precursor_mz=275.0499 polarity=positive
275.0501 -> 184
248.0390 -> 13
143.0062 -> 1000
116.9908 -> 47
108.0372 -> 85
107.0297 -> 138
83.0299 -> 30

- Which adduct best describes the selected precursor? [M+H]+
- What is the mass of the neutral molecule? 274.0422
- Formula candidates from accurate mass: C13H8ClFN4 (+1.7 ppm), C13H7F5O (+3.3 ppm), C6H10F3N4O3P (-6.0 ppm), C8H14ClF2N2O2P (-8.5 ppm), C8H10F4N2O2S (+9.9 ppm); 49 CHNOPSFCl formulas within 10 ppm
- MolecularFormula: C13H8ClFN4
- Annotated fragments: 143.0062 C7H5ClF+; 108.0372 C7H5F+; 107.0297 C7H4F+
- Translate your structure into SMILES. N#Cc1cnn2ccn(Cc3cc(F)ccc3Cl)c12
- Instrument: Bruker timsTOF Pro 2
- Collision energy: 20/40/60 eV combined
- CCS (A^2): 160.0
